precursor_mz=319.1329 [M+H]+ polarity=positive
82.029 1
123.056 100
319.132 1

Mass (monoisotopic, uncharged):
318.1247
Which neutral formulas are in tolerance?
C8H17F3N6O4 (-2.2 ppm), C16H19ClN4O (+2.8 ppm), C16H21F3OS (-2.8 ppm), C18H19FO4 (-3.5 ppm), C15H23ClO5 (+7.0 ppm); 55 CHNOPSFCl formulas within 10 ppm
Write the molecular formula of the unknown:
C16H19ClN4O
Groups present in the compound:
amide, aniline nitrogen, benzene ring, piperazine, pyrazole, aryl chloride
Identity:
1-(2-chlorophenyl)-4-(1,5-dimethyl-1H-pyrazole-4-carbonyl)piperazine
What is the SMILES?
Cc1c(C(=O)N2CCN(c3ccccc3Cl)CC2)cnn1C
Instrument:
Bruker timsTOF Pro 2
Collision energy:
20/40/60 eV combined
CCS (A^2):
176.9
